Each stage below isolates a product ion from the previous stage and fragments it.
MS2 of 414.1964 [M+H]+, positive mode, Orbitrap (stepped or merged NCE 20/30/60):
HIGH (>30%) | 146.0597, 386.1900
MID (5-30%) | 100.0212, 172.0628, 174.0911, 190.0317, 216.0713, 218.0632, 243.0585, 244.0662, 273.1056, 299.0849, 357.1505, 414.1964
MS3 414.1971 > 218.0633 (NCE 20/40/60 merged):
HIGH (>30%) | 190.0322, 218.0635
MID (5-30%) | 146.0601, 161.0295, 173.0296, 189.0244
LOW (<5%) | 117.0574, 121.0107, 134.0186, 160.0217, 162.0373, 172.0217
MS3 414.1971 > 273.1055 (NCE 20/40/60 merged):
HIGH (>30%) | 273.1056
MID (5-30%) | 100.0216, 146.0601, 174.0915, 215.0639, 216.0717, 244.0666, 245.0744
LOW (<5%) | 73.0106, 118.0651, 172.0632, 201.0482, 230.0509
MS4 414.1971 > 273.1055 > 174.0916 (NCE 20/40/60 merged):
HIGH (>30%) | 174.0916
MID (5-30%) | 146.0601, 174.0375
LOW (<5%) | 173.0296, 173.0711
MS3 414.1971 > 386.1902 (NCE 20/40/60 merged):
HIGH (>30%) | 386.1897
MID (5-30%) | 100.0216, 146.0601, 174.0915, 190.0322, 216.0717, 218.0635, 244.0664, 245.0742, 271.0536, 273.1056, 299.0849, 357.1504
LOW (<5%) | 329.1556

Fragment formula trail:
C21H28N5O2S+ -(N2)-> C21H28N3O2S+
formula: C21H27N5O2S
smiles: n1nc(-c2nc(C)c(C(=O)NCCC(C)C)s2)c(C)n1-c1ccc(OCC)cc1
